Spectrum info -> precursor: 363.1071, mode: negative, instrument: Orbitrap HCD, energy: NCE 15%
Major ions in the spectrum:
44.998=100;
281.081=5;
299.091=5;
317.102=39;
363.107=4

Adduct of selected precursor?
[M+HCOO]-
Molecular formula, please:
C17H18O6
Which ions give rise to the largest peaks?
317.102 C17H17O6-, 299.091 C17H15O5-, 281.081 C17H13O4-
List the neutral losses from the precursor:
CH2O2 (formic acid from the adduct) to 317.102
Name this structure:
Agarotetrol
Annotated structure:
C(Cc1ccccc1)c1cc(=O)c2c(o1)C(O)C(O)C(O)C2O
Which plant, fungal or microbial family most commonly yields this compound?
Thymelaeaceae
